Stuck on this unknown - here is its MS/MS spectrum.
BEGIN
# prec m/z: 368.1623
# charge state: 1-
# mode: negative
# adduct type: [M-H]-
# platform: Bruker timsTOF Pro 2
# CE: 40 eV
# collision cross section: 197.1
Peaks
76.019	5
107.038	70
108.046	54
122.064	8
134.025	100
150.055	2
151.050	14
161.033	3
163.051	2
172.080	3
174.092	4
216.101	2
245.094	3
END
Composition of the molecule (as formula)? C20H23N3O4
Write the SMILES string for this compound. COc1ccc(C(=O)N2CCC(C(=O)Nc3ccccc3OC)CC2)cn1
